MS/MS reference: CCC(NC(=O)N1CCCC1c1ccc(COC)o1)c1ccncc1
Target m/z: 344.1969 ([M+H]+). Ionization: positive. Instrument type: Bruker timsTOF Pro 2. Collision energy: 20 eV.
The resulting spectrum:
+++ (over 30%) at m/z 150.092, 312.171.
++ (5 to 30%) at m/z 120.082, 193.098, 122.098.
+ (up to 5%) at m/z 344.198, 163.088, 148.077, 176.072.
Ion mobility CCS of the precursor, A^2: 179.7
